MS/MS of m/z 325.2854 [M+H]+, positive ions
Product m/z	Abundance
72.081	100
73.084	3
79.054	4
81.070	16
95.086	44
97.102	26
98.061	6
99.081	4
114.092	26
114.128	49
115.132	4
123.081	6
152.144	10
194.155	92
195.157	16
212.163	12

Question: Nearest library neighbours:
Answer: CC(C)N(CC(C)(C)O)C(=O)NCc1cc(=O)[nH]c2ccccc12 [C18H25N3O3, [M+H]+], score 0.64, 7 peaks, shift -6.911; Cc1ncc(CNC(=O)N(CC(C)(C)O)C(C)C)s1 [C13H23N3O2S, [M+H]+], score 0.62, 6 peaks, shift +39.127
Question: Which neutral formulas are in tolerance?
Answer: C19H36N2O2 (+1.4 ppm), C17H35F3N2 (+8.9 ppm), C14H34F2N6 (-9.8 ppm); 5 CHNOPSFCl formulas within 10 ppm
Question: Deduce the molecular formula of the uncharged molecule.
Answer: C19H36N2O2
Question: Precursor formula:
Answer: C19H37N2O2+
Question: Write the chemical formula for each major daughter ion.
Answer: 194.155 C12H20NO+; 114.128 C7H16N+; 97.102 C7H13+; 95.086 C7H11+; 72.081 C4H10N+
Question: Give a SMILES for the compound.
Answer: CC1CC(C)CN(C(C)(C)CNC(=O)CC2(O)CCCCC2)C1
Question: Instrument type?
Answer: Bruker timsTOF Pro 2
Question: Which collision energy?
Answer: 40 eV
Question: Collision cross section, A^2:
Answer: 184.2
